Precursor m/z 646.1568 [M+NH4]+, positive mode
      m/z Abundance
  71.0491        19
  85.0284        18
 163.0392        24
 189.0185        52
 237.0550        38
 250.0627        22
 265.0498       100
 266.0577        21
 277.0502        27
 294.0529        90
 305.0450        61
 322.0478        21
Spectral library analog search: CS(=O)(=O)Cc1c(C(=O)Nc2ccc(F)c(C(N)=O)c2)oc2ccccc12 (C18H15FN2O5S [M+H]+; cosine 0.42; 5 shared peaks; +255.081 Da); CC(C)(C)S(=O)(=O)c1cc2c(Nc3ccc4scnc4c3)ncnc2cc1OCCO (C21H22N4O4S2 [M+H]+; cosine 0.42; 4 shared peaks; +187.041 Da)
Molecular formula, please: C33H24O13
Based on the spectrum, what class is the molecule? Coumarin glycosides
Tentative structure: CC1OC(Oc2ccc3ccc(=O)oc3c2-c2c(O)ccc3cc(Oc4ccc5ccc(=O)oc5c4)c(=O)oc23)C(O)C(O)C1O
Molecule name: Edgeworoside A
Instrument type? Orbitrap ID-X
CE: 60% (normalized)
